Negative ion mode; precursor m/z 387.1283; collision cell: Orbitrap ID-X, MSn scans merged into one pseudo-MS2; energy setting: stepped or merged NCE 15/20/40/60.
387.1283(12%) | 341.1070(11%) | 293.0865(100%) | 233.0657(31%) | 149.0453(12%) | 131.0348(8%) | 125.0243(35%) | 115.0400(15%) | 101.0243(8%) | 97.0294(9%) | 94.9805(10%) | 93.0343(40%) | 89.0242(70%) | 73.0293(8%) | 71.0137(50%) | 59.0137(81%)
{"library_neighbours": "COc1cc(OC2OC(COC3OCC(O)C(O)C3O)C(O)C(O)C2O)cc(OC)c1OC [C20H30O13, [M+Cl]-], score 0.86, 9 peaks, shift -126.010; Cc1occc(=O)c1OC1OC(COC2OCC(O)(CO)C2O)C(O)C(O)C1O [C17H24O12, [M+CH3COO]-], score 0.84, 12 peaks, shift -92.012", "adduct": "[M-H]-", "neutral_mass": "388.1369", "candidate_formulas": "C16H19F3N4O4 (-0.7 ppm), C14H22ClFN8S (-1.3 ppm), C17H24O10 (-3.5 ppm); 66 CHNOPSFCl formulas within 5 ppm", "formula": "C17H24O10", "class": "Organooxygen compounds / Carbohydrates and carbohydrate conjugates", "smiles": "OCC1(O)COC(OCC2OC(Oc3ccccc3)C(O)C(O)C2O)C1O"}
